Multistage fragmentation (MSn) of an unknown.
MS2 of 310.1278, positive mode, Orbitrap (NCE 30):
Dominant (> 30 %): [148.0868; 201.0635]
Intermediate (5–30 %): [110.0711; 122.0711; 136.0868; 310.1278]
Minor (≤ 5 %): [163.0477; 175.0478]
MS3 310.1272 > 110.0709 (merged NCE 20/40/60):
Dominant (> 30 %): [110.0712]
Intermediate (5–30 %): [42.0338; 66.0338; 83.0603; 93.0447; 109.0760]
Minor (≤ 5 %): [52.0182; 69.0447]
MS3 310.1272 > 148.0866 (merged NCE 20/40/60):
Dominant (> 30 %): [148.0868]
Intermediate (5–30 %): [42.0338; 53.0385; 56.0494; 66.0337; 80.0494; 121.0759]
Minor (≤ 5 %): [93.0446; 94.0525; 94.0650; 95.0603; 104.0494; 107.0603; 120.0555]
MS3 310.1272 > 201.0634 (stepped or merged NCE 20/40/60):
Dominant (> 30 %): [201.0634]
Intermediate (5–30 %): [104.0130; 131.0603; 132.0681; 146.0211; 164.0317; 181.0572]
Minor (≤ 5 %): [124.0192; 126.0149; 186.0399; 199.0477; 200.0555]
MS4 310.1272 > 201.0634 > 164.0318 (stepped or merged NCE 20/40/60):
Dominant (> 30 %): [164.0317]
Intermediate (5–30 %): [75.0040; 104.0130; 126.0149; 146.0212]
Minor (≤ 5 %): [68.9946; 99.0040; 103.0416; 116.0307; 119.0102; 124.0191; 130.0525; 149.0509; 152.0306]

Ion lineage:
C14H15F3N5+ -(C9H7F3N2)-> C5H8N3+
C14H15F3N5+ -(C6H5F3N2)-> C8H10N3+
C14H15F3N5+ -(C5H7N3)-> C9H8F3N2+ -(FH4N)-> C9H4F2N+
1. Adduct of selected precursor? [M+H]+
2. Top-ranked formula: C14H14F3N5
3. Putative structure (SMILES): Cc1cc(NC2CN(c3cc(C(F)(F)F)ccn3)C2)ncn1
